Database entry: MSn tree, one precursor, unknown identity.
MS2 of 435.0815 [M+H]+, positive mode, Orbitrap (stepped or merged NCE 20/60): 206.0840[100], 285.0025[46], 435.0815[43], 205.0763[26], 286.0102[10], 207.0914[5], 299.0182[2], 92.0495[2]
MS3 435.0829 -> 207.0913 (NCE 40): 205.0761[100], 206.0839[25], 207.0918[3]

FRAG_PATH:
C22H20BrN4O+ -(C8H9BrN2O)-> C14H11N2+
Determine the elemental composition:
C22H19BrN4O
Candidate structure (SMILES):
O=C(CCc1c(-c2ccc(Br)cc2)nc2ccccn12)NCc1cccnc1
Proper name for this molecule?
3-[2-(4-BROMOPHENYL)IMIDAZO[1,2-A]PYRIDIN-3-YL]-N-[(PYRIDIN-3-YL)METHYL]PROPANAMIDE
